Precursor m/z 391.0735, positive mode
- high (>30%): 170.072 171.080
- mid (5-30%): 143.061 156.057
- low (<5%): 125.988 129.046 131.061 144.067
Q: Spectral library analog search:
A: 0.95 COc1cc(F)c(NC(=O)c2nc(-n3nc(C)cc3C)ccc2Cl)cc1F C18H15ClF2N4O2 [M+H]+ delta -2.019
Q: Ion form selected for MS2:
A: [M+H]+
Q: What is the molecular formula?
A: C18H16Cl2N4O2
Q: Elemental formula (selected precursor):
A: C18H17Cl2N4O2+
Q: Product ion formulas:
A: 170.072 C10H8N3+
Q: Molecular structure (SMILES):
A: COc1ccc(NC(=O)c2nc(-n3nc(C)cc3C)ccc2Cl)cc1Cl
Q: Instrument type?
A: Bruker timsTOF Pro 2
Q: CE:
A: 60 eV
Q: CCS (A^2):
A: 192.2
